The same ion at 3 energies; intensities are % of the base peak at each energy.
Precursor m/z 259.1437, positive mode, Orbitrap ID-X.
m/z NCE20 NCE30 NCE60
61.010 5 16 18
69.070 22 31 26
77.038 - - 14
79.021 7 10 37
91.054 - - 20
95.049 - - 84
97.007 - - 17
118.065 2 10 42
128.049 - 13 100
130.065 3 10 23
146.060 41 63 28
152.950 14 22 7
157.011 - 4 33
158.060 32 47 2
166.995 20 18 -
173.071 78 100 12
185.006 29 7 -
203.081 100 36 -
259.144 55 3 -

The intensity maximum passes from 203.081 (C11H11N2O2+) at low energy to 128.049 (C9H6N+) at high energy.
adduct: [M+H]+
fragments: 203.081 C11H11N2O2+, 173.071 C10H9N2O+, 158.060 C10H8NO+, 146.060 C9H8NO+, 130.065 C9H8N+, 128.049 C9H6N+, 118.065 C8H8N+, 97.007 C8H+
formula: C15H18N2O2
smiles: C=C(C)CCNC(=O)C1CC(c2ccccc2)=NO1
